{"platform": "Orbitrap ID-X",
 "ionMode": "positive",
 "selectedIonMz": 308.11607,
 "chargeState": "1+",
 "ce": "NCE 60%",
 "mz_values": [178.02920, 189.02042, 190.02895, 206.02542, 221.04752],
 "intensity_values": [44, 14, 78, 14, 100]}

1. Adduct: [M+H]+
2. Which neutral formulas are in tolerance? C15H18ClN3O2 (+0.1 ppm), C7H20Cl2FN7O (-0.8 ppm), C10H19Cl2N7 (+2.9 ppm), C10H18ClF4N3O (+4.4 ppm), C9H18F4N3O2P (+4.9 ppm); 19 CHNOPSFCl formulas within 5 ppm
3. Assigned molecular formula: C15H18ClN3O2
4. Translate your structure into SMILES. c1(Cl)cnc2ccc(OC)cc2c1NCC(C)(C)C(N)=O
